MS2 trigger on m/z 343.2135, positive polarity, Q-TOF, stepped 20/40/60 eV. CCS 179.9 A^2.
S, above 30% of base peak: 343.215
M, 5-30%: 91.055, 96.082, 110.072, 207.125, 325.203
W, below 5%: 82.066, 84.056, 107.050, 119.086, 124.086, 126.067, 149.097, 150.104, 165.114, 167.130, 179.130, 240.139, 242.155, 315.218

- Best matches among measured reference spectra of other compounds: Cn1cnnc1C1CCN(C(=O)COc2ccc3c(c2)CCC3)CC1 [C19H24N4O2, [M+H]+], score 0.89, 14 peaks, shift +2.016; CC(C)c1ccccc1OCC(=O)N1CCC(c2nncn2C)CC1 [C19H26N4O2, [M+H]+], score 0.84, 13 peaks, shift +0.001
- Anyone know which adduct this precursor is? [M+H]+
- So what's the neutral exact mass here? 342.2056
- Anyone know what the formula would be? C19H26N4O2
- Interpreted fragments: 207.125 C10H15N4O+, 110.072 C5H8N3+, 96.082 C6H10N+
- Write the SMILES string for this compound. c1(C(C)C)cccc(OCC(=O)N2CCC(c3nncn3C)CC2)c1
